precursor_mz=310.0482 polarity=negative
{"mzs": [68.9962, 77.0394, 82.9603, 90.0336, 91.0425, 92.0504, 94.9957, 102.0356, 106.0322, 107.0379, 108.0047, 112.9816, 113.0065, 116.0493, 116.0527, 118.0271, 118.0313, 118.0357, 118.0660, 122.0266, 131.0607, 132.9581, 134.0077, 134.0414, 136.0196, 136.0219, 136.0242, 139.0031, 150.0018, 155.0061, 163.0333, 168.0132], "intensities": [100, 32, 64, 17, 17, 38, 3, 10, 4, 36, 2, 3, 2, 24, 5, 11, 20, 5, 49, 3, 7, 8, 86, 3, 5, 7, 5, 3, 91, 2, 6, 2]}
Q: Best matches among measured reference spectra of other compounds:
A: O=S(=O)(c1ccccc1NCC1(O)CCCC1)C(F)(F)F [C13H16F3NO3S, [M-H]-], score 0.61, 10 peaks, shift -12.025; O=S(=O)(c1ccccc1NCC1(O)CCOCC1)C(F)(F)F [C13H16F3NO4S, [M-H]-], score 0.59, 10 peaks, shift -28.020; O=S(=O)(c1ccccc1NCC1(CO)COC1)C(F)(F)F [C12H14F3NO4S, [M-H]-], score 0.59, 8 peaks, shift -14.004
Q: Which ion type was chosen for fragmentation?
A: [M-H]-
Q: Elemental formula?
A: C10H12F3N3O3S
Q: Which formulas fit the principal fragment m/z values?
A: 150.0018 C7H4NOS-; 118.0660 C8H8N-; 68.9962 CF3-
Q: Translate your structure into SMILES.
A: NC(=O)NCCNc1ccccc1S(=O)(=O)C(F)(F)F
Q: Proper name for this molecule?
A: {2-[(2-trifluoromethanesulfonylphenyl)amino]ethyl}urea
Q: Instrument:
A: Bruker timsTOF Pro 2
Q: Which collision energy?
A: 60 eV
Q: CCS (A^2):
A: 155.6
